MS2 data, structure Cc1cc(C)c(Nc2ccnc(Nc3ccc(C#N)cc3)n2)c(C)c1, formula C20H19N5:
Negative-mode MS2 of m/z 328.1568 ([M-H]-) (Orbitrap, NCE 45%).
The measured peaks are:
strong (>30%): 142.0407
medium (5-30%): 117.0455 [C7H5N2-]
weak (<5%): 328.1556 [C20H18N5-]
